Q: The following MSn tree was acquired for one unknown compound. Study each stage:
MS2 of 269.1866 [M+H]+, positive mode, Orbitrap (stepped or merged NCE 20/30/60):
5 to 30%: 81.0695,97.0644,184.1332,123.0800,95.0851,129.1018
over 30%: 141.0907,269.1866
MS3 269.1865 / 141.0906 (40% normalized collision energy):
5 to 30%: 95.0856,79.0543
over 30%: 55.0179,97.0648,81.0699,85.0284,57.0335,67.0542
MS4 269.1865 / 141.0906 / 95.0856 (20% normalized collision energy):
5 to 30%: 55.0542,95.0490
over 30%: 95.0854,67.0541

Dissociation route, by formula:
C14H25N2O3+, minus C6H12N2O gives C8H13O2+, minus CH2O2 gives C7H11+
formula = C14H24N2O3
smiles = C1CCCOC1CCC(=O)N1CCNC(=O)C1CC
